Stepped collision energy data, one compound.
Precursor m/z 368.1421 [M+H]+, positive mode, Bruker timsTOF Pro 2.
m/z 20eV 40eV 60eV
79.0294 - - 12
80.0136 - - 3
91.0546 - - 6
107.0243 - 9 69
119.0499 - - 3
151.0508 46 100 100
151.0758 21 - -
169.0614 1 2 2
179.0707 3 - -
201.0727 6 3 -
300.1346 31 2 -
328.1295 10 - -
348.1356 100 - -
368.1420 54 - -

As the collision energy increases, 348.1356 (C17H19FN3O4+) gives way to 151.0508 (C7H7N2O2+) as the dominant ion.
Question: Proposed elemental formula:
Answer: C17H19F2N3O4
Question: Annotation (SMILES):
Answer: COc1ccc(CCNC(=O)c2cn3c(n2)COCC3)cc1OC(F)F
